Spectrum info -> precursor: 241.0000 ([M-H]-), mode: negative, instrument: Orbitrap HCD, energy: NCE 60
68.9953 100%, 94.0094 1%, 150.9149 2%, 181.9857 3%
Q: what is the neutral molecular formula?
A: C7H6ClF3N2O2
Q: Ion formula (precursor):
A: C7H5ClF3N2O2-
Q: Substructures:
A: carboxylic acid, pyrazole, trifluoromethyl, aryl chloride
Q: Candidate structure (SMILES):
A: Cc1c(Cl)c(C(F)(F)F)nn1CC(=O)O
